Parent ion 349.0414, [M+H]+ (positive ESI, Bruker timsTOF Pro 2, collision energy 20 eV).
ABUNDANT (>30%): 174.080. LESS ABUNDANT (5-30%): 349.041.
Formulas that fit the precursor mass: C16H13ClN2O3S (+1.7 ppm), C10H8F3N6O3P (-1.8 ppm), C12H13ClN2O8 (-5.5 ppm), C16H16Cl2F2S (+6.7 ppm), C12H9FN8S2 (-9.9 ppm); 137 CHNOPSFCl formulas within 10 ppm. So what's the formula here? C16H13ClN2O3S. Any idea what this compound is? 4-chloro-N-(5-methoxyquinolin-8-yl)benzene-1-sulfonamide. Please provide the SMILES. COc1ccc(NS(=O)(=O)c2ccc(Cl)cc2)c2ncccc12.
